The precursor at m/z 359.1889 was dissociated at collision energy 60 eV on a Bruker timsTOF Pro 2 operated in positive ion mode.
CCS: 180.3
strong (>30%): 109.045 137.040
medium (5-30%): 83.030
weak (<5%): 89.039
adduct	[M+H]+
formula	C19H23FN4O2
rdbe	10
name	1-(4-ethoxypyrimidin-2-yl)-4-(4-fluoro-2-methylbenzoyl)-1,4-diazepane
smiles	CCOc1ccnc(N2CCCN(C(=O)c3ccc(F)cc3C)CC2)n1
